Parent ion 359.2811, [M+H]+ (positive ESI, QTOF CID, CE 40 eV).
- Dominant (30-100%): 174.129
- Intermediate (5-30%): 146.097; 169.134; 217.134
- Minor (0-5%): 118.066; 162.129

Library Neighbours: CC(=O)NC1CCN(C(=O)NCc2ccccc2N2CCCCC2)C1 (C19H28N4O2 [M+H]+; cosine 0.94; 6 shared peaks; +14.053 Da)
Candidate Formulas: C21H34N4O (+1.6 ppm), C16H34F4N4 (+5.2 ppm), C18H38N4OS (-7.8 ppm), C21H39FOS (+9.1 ppm); 11 CHNOPSFCl formulas within 10 ppm
Formula: C21H34N4O
Fragments: 217.134 C13H17N2O+; 174.129 C12H16N+; 146.097 C10H12N+
Smiles: CCN(C)CC1CCN(C(=O)NCc2ccccc2N2CCCCC2)C1
